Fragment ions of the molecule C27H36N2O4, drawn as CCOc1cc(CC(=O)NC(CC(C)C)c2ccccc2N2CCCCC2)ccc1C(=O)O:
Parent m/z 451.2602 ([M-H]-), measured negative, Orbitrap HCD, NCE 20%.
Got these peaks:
| m/z | rel. int. |
|---|---|
| 451.2579 | 109 |
| 407.2689 | 608 |
| 379.2378 | 581 |
| 135.0807 | 999 |
| 107.0497 | 477 |
